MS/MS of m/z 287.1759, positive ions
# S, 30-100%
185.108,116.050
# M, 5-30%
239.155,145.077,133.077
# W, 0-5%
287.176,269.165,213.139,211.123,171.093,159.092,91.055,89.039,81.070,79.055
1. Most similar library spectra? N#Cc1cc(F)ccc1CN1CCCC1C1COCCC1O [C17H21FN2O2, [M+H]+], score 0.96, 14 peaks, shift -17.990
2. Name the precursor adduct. [M+H]+
3. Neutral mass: 286.1681
4. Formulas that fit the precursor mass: C10H22N8S (-0.7 ppm), C17H22N2O2 (+1.7 ppm), C7H20F2N8O2 (+3.1 ppm), C12H23ClN6 (+4.7 ppm); 15 CHNOPSFCl formulas within 10 ppm
5. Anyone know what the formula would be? C17H22N2O2
6. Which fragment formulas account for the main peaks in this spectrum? 239.155 C16H19N2+; 185.108 C12H13N2+; 145.077 C9H9N2+; 133.077 C8H9N2+; 116.050 C8H6N+
7. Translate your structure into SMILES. N#Cc1ccccc1CN1CCCC1C1COCCC1O
8. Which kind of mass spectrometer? Bruker timsTOF Pro 2
9. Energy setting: 40 eV
10. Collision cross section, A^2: 161.8
